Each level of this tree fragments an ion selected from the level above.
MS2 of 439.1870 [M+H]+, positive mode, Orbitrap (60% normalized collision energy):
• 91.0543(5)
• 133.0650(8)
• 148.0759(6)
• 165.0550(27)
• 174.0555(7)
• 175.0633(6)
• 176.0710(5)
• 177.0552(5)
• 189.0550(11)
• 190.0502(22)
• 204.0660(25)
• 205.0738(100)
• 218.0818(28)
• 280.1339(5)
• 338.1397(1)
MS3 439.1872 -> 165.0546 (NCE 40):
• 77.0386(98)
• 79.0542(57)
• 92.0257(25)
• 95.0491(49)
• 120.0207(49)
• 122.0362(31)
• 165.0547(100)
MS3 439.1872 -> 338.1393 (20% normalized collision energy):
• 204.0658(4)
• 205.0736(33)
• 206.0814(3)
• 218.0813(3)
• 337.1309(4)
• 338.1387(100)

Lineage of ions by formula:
C24H27N2O6+ -(C15H18N2O3)-> C9H9O3+
C24H27N2O6+ -(C4H7NO2)-> C20H20NO4+
Which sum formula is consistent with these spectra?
C24H26N2O6
Compound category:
Benzodioxoles
SMILES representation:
COc1cc(CC(=CNC(C)=O)N(CC(=O)Cc2ccccc2)C(C)=O)cc2c1OCO2
Identified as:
Brasiliamide A
